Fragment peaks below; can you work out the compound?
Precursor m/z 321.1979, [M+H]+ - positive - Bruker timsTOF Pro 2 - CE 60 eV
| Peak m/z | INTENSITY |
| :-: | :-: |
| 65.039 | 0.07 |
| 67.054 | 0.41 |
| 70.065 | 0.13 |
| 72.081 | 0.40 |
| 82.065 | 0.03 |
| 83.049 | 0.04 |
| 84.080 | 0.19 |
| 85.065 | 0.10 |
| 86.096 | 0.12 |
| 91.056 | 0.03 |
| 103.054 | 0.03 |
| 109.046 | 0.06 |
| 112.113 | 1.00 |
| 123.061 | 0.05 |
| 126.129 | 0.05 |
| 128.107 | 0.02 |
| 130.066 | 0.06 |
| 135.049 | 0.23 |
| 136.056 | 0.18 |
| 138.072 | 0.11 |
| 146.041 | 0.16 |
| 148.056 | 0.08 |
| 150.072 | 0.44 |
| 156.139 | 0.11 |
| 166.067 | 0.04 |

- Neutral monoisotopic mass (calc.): 320.1900
- Precursor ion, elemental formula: C18H26FN2O2+
- Interpret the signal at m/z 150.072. C9H9FN+
- What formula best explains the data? C18H25FN2O2
- How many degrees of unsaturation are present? 7
- Structural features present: amide; secondary amine; benzene ring; aryl fluoride
- Report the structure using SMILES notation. CC(C)C(NC1CCOCC1)C(=O)N1CCc2ccc(F)cc21
- What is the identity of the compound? 1-(6-fluoro-2,3-dihydro-1H-indol-1-yl)-3-methyl-2-[(oxan-4-yl)amino]butan-1-one
